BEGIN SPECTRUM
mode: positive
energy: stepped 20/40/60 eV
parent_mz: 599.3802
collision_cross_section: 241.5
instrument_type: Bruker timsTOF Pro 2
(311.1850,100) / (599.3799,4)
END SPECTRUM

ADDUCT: [2M+Na]+
FORMULA: C16H24N4O
PRECURSOR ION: C32H48N8NaO2+
